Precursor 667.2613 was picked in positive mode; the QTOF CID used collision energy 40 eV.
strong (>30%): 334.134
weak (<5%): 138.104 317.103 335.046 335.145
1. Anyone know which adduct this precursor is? [2M+H]+
2. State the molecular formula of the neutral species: C15H19N5O2S
3. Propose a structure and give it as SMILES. N1(C(=O)c2ccc(C(N)=O)s2)CCn2c(C(C)C)nnc2C1C
